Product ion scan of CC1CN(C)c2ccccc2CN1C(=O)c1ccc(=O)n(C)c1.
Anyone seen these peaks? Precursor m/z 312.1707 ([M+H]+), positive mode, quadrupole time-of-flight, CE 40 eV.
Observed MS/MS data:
• m/z:95.013 | int:7
• m/z:108.045 | int:9 | label:C6H6NO+
• m/z:110.060 | int:5 | label:C6H8NO+
• m/z:136.040 | int:100 | label:C7H6NO2+
• m/z:138.055 | int:23 | label:C7H8NO2+
• m/z:145.090 | int:7 | label:C10H11N+
• m/z:146.096 | int:6 | label:C10H12N+
• m/z:153.067 | int:13 | label:C7H9N2O2+
• m/z:160.113 | int:10 | label:C11H14N+
• m/z:175.124 | int:8 | label:C11H15N2+
• m/z:179.082 | int:15 | label:C9H11N2O2+
• m/z:193.098 | int:13 | label:C10H13N2O2+
CCS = 172.9
